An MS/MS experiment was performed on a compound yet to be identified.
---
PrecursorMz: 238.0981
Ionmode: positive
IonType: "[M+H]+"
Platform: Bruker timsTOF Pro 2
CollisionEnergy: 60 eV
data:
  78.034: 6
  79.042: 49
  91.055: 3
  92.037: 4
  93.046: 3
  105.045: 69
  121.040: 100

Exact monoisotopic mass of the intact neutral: 237.0902. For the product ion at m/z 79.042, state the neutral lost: C9H7N2O. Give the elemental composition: C14H11N3O. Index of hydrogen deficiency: 11. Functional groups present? benzene ring; pyridine. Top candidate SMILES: n1oc(-c2ccccc2C)nc1-c1ccncc1.
